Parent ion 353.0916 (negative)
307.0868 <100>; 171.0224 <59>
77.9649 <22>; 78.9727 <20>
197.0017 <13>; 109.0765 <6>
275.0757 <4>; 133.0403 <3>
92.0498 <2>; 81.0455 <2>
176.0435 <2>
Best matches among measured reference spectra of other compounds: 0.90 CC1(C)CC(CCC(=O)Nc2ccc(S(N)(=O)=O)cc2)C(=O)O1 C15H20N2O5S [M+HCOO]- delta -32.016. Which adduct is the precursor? [M+HCOO]-. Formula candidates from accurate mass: C9H20F3N2O2PS (-0.4 ppm), C16H12F4N2 (-0.9 ppm), C14H17N2O4P (+2.6 ppm), C13H16N4O3S (-3.0 ppm), C10H18Cl2N6O (+4.8 ppm); 28 CHNOPSFCl formulas within 5 ppm. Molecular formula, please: C13H16N4O3S. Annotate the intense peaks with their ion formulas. 307.0868 C13H15N4O3S-; 171.0224 C6H7N2O2S-; 77.9649 NO2S-. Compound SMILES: CCn1ncc(C(=O)Nc2ccc(S(N)(=O)=O)cc2)c1C. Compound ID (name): 1-ethyl-5-methyl-N-(4-sulfamoylphenyl)-1H-pyrazole-4-carboxamide. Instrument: Orbitrap ID-X. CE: stepped or merged NCE 20/45/60.
